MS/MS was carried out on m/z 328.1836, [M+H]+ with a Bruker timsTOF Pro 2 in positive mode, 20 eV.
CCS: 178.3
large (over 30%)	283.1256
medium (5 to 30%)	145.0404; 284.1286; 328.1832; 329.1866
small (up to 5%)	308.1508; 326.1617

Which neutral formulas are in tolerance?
C17H27FNO2P (-0.1 ppm), C16H23F2N3O2 (+1.5 ppm), C14H28F2NO3P (-3.6 ppm), C14H22F5N3 (+9.0 ppm), C11H21F4N7 (-9.6 ppm); 29 CHNOPSFCl formulas within 10 ppm
Neutral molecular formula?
C16H23F2N3O2
Any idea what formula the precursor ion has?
C16H24F2N3O2+
Which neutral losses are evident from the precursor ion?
C2H7N (dimethylamine or ethylamine) to 283.1256
Double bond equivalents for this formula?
6
Any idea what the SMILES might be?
CN(C)CC1CCCCN1C(=O)c1cc(OCC(F)F)ccn1
